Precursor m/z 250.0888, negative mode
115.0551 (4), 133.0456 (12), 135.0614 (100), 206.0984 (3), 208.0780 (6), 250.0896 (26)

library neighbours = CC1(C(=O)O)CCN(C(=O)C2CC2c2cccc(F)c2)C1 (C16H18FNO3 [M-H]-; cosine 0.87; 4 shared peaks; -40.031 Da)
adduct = [M-H]-
formula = C13H14FNO3
fragments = 208.0780 C11H11FNO2-; 206.0984 C12H13FNO-; 135.0614 C9H8F-; 133.0456 C9H6F-; 115.0551 C9H7-
neutral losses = C2H2O (ketene) to 208.0780, CO2 (carbon dioxide) to 206.0984
rdbe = 7
smiles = CC(=O)N1CC(C(=O)O)C(c2cccc(F)c2)C1
instrument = Bruker timsTOF Pro 2
collision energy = stepped 20/40/60 eV
ccs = 158.4
